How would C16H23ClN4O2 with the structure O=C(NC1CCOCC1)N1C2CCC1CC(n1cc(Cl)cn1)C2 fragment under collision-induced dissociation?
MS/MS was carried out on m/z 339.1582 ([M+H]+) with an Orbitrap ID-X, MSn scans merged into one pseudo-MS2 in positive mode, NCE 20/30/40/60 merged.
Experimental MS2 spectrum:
strong (>30%): 67.054 [C5H7+] 91.054 [C7H7+] 93.070 [C7H9+] 110.096 [C7H12N+] 212.095 [C10H15ClN3+] 238.074 [C11H13ClN3O+] 339.158 [C16H24ClN4O2+]
medium (5-30%): 41.039 [C3H5+] 51.023 [C4H3+] 65.038 [C5H5+] 68.049 [C4H6N+] 77.038 [C6H5+] 95.049 [C6H7O+] 103.006 [C3H4ClN2+] 105.045 [C6H5N2+]
weak (<5%): 55.054 [C4H7+] 56.049 [C3H6N+] 69.057 [C4H7N+] 136.076 [C8H10NO+] 237.160 [C13H21N2O2+]
